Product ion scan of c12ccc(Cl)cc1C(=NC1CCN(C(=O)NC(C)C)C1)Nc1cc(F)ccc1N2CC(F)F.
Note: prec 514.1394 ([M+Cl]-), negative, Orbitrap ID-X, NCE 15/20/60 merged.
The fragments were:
478.161/1.00 (C23H24ClF3N5O-),245.028/0.50,393.109/0.49 (C19H17ClF3N4-),328.089/0.32,514.139/0.07,327.080/0.02
